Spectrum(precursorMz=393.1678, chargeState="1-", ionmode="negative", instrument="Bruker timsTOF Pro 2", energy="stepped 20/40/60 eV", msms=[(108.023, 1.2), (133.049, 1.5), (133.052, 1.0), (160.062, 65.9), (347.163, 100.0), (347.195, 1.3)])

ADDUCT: [M+HCOO]-
NEUTRAL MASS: 348.1699
FORMULA: C19H20N6O
PRECURSOR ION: C20H21N6O3-
FRAGMENTS: 347.163 C19H19N6O-, 160.062 C7H6N5-
SMILES: c1cccc(C(NC(=O)Nc2cnn(-c3ncccn3)c2)C2CCC2)c1
NAME: 1-[cyclobutyl(phenyl)methyl]-3-[1-(pyrimidin-2-yl)-1H-pyrazol-4-yl]urea
